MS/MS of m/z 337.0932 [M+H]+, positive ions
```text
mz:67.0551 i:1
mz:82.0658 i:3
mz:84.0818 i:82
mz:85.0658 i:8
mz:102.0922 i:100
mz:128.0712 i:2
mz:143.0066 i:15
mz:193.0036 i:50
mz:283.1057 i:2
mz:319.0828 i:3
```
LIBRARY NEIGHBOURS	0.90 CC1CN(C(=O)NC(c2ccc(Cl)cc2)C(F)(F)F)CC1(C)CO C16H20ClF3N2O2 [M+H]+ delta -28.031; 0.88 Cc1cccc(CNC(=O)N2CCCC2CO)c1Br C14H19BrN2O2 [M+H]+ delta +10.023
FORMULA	C14H16ClF3N2O2
FRAGMENTS	319.0828 C14H15ClF3N2O+; 193.0036 C8H5ClF3+; 102.0922 C5H12NO+; 85.0658 C5H9O+; 84.0818 C5H10N+
NEUTRAL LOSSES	H2O (water) to 319.0828
SMILES	O=C(NC(c1ccc(Cl)cc1)C(F)(F)F)N1CCCC1CO
NAME	(2S)-N-[1-(4-chlorophenyl)-2,2,2-trifluoroethyl]-2-(hydroxymethyl)pyrrolidine-1-carboxamide
INSTRUMENT	Bruker timsTOF Pro 2
COLLISION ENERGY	40 eV
CCS	175.4
